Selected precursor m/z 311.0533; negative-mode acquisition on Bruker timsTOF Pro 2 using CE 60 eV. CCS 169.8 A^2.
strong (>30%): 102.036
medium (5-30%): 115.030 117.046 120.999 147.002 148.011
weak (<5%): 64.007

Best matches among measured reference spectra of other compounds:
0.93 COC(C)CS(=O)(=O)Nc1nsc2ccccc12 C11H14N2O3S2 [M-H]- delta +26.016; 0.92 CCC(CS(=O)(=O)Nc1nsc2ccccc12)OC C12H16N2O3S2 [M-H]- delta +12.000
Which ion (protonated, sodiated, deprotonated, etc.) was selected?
[M-H]-
Anyone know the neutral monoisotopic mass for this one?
312.0602
Proposed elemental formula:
C13H16N2O3S2
Formula, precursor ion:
C13H15N2O3S2-
Determine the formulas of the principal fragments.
148.011 C7H4N2S-, 147.002 C7H3N2S-
Please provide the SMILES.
COC(CS(=O)(=O)Nc1nsc2ccccc12)C1CC1
